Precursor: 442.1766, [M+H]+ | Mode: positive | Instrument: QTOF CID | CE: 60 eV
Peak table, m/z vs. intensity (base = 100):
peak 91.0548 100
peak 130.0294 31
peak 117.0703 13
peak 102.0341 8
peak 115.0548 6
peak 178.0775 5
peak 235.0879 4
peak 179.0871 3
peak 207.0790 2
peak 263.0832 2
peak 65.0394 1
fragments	235.0879 C15H11N2O+; 130.0294 C8H4NO+; 117.0703 C9H9+; 115.0548 C9H7+; 91.0548 C7H7+
diagnostic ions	91.0548 = benzyl/tropylium
formula	C26H23N3O4
groups	carboxylic acid, amide, benzene ring
smiles	Cc1ccc(C(CNC(=O)c2nn(Cc3ccccc3)c(=O)c3ccccc23)C(=O)O)cc1
